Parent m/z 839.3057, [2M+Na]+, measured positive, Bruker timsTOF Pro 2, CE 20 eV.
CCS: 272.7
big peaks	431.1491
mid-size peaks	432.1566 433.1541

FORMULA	C22H21FN4O3
FRAGMENTS	431.1491 C22H21FN4NaO3+
